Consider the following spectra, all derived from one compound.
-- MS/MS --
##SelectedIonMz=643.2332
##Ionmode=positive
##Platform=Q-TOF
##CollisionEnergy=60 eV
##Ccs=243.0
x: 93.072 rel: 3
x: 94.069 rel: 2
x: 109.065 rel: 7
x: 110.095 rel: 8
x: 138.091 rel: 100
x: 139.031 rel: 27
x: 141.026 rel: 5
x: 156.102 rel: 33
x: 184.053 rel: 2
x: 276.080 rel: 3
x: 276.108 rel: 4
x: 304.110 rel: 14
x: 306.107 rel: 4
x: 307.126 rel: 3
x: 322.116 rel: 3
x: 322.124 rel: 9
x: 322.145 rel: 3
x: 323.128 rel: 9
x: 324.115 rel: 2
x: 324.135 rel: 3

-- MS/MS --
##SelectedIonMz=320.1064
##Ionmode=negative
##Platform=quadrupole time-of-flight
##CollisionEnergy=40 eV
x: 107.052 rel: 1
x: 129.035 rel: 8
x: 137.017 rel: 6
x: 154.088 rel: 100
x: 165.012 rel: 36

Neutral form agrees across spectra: 321.1130 from 643.2332 as [2M+H]+, 321.1137 from 320.1064 as [M-H]-.
formula: C17H20ClNO3
fragments: from the [M-H]- precursor, 165.012 C9H6ClO-; 154.088 C8H12NO2-; 137.017 C8H6Cl-; 129.035 C9H5O-
smiles: O=C(O)C1CC12CCN(C(=O)CCc1ccccc1Cl)CC2
